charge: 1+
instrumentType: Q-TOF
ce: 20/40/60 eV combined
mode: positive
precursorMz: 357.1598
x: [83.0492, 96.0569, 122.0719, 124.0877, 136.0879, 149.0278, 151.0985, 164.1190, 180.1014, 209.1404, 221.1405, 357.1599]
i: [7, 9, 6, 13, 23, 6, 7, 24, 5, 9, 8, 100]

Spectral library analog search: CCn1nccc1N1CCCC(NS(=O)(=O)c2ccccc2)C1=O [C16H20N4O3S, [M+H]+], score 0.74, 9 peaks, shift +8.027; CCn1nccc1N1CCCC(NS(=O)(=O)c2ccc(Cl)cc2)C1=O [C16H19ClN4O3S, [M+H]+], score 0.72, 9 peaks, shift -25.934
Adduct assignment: [M+H]+
Possible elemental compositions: C15H22ClFN6O (-0.7 ppm), C15H24N4O4S (+2.0 ppm), C15H24F4N2OS (-5.7 ppm); 67 CHNOPSFCl formulas within 10 ppm
Top-ranked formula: C15H24N4O4S
Determine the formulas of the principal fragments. 209.1404 C10H17N4O+; 164.1190 C9H14N3+; 151.0985 C7H11N4+; 149.0278 C5H9O3S+; 136.0879 C7H10N3+; 124.0877 C6H10N3+; 96.0569 C4H6N3+; 83.0492 C5H7O+
Annotated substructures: lactam, sulfonamide, pyrazole
Annotation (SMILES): CCn1nccc1N1CCCC(NS(=O)(=O)CC2CCOC2)C1=O
